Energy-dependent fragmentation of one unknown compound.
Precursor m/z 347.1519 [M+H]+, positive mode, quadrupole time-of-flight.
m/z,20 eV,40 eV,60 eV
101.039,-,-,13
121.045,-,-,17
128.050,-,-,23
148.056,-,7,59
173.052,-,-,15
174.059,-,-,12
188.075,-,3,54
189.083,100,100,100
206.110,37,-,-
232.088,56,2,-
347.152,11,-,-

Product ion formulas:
232.088 C12H11FN3O+; 206.110 C11H13FN3+; 189.083 C11H10FN2+; 188.075 C11H9FN2+; 174.059 C10H7FN2+; 173.052 C10H6FN2+
Deduce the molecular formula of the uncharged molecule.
C17H19FN4O3
Molecular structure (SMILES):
Cn1ccnc1C(NC(=O)NC1CC(C(=O)O)C1)c1ccccc1F
